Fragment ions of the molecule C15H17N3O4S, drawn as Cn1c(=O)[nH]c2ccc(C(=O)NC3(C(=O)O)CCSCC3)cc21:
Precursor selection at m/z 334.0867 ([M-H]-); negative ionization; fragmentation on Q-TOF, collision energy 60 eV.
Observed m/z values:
147.0564:100 132.0328:81 146.0487:31 200.0455:7 89.0269:6 189.0675:6 216.0774:5 212.0473:4
